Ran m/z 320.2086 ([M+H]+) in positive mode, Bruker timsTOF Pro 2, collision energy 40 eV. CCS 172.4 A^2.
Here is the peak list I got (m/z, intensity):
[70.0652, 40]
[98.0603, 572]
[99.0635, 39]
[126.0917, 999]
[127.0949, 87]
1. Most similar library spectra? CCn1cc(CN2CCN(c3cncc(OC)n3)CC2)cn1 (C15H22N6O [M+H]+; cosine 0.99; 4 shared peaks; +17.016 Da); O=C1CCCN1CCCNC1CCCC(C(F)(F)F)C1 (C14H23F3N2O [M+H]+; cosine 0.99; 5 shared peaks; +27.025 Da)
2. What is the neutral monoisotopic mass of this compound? 319.2008
3. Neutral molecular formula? C16H25N5O2
4. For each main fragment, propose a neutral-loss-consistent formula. 126.0917 C7H12NO+, 98.0603 C5H8NO+, 70.0652 C4H8N+
5. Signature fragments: 70.0652 = pyrrolinium (proline/pyrrolidine immonium)
6. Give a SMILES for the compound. NC(=O)c1cn[nH]c1C1CCCCN1CCCN1CCCC1=O
